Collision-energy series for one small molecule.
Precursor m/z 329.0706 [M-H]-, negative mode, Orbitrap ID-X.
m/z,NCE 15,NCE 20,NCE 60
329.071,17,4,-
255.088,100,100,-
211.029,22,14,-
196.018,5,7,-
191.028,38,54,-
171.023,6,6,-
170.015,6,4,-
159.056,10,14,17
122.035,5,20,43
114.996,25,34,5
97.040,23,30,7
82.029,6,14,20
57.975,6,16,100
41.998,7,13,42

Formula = C15H14N4O3S
Smiles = Cc1cc(NC(=O)CSc2nnc(Cc3ccccc3)o2)no1
